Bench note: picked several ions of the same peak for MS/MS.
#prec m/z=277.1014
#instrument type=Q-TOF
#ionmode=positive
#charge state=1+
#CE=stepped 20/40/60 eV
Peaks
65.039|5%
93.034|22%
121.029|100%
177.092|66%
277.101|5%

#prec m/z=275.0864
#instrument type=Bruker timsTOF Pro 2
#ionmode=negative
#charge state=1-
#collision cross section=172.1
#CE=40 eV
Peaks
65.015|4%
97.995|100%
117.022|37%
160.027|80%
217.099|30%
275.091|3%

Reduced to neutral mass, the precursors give 276.0941 from 277.1014 as [M+H]+; 276.0937 from 275.0864 as [M-H]-.
Formula	C14H16N2O2S
Fragments	from the [M+H]+ precursor, 177.092 C11H13O2+, 121.029 C7H5O2+, 93.034 C6H5O+, 65.039 C5H5+
Smiles	CC(C)COc1ccc(C(=O)Nc2nccs2)cc1
Name	4-(2-methylpropoxy)-N-(1,3-thiazol-2-yl)benzamide
